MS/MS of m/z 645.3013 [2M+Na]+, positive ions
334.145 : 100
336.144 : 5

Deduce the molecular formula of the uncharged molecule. C16H25NO3S
Ion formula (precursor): C32H50N2NaO6S2+
MS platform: Bruker timsTOF Pro 2
Collision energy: stepped 20/40/60 eV
CCS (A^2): 252.7
